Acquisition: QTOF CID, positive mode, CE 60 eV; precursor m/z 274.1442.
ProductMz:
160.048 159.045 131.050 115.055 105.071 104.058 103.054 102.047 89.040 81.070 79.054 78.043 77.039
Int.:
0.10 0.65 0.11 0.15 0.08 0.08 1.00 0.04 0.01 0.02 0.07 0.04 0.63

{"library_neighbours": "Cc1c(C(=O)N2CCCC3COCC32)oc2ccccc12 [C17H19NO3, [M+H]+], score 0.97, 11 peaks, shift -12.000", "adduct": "[M+H]+", "formula": "C16H19NO3", "fragments": "159.045 C10H7O2+, 103.054 C8H7+, 77.039 C6H5+", "groups": "amide; benzene ring; furan", "smiles": "Cc1c(C(=O)NC2CCOC(C)C2)oc2ccccc12"}
